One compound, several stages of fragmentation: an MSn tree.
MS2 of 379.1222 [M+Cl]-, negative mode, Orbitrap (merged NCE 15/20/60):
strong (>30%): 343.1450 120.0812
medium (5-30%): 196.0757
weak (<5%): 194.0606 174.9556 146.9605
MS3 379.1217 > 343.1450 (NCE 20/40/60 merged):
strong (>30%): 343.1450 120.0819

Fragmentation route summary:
C22H20ClN2O2- -(ClH)-> C22H19N2O2-
Molecular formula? C22H20N2O2
Connectivity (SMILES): Cc1cccc(C)c1NC(=O)c1ccccc1NC(=O)c1ccccc1
Which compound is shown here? 2-benzamido-N-(2,6-dimethylphenyl)benzamide
